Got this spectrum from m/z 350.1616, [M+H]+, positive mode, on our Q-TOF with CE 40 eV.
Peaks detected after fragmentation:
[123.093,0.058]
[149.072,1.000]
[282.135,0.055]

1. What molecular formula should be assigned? C19H19N5O2
2. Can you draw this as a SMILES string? O=C(Nc1cccc(-c2noc(C3CC3)n2)c1)c1cnn2c1CCCC2
